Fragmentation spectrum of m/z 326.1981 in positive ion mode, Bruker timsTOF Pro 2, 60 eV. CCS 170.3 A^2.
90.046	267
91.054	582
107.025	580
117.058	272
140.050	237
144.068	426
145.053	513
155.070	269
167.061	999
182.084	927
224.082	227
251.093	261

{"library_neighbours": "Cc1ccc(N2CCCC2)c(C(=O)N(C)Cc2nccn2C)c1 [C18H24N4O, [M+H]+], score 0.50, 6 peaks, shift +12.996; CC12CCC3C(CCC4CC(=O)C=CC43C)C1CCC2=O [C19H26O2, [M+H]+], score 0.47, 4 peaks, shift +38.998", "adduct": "[M+H]+", "formula": "C18H23N5O", "rdbe": "10", "smiles": "CCN(Cc1ccc(CN(C)C)cc1)c1ncnc2onc(C)c12", "name": "N-({4-[(dimethylamino)methyl]phenyl}methyl)-N-ethyl-3-methyl-[1,2]oxazolo[5,4-d]pyrimidin-4-amine"}
